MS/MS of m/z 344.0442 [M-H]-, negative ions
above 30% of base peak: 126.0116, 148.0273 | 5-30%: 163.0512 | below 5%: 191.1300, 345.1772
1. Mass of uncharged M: 345.0516
2. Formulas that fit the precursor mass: C16H12ClN3O4 (-0.5 ppm), C10H17Cl2F4NO3 (-2.0 ppm), C14H17ClNO5P (-5.2 ppm), C9H17ClN3O7P (+6.4 ppm), C14H9ClFN7O (-7.6 ppm); 107 CHNOPSFCl formulas within 10 ppm
3. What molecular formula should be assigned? C16H12ClN3O4
4. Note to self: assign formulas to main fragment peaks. 163.0512 C8H7N2O2-, 126.0116 C6H5ClN-
5. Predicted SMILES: Cn1c(=O)oc2cc(NC(=O)C(=O)Nc3cccc(Cl)c3)ccc21
6. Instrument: Bruker timsTOF Pro 2
7. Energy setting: 40 eV
8. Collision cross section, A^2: 196.4
